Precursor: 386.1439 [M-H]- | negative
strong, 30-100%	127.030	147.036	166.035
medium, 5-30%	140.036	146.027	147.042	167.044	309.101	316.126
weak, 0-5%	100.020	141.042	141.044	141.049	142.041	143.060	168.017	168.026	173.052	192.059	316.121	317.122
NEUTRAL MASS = 387.1507
FORMULA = C19H19F2N5O2
GROUPS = amide; benzene ring; pyridine; morpholine; imidazole
SMILES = O=C(NCc1cccc(N2CCOCC2)n1)c1ccc2[nH]c(C(F)F)nc2c1
INSTRUMENT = Bruker timsTOF Pro 2
COLLISION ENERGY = 60 eV
CCS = 198.2
